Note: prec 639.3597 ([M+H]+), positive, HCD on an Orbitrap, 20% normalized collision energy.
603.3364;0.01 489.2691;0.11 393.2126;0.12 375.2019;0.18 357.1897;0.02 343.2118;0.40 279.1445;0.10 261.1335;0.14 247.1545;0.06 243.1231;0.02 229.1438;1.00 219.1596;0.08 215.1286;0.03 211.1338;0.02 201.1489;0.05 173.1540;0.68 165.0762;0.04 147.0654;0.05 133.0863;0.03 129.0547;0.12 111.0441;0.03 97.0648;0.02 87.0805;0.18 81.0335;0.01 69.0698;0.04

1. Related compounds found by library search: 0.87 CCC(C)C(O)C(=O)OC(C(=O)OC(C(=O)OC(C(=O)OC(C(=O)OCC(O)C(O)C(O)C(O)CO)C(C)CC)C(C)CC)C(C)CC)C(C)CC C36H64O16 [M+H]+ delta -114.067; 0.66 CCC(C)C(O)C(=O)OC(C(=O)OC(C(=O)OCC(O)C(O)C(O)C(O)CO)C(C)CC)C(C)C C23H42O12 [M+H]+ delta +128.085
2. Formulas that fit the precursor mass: C31H59Cl2F3O3S (+1.6 ppm), C30H54O14 (+1.7 ppm), C24H56ClFN8O4S2 (-2.2 ppm), C38H44F2N6O (-3.2 ppm), C23H50F4N10O2S2 (+4.5 ppm); 225 CHNOPSFCl formulas within 5 ppm
3. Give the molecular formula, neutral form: C30H54O14
4. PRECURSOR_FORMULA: C30H55O14+
5. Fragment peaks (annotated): 343.2118 C18H31O6+, 229.1438 C12H21O4+, 173.1540 C10H21O2+
6. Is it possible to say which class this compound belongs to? Depsipeptides
7. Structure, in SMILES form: CCC(C)C(O)C(=O)OC(C(=O)OC(C(=O)OC(C(=O)OCC(O)C(O)C(O)C(O)CO)C(C)CC)C(C)CC)C(C)CC
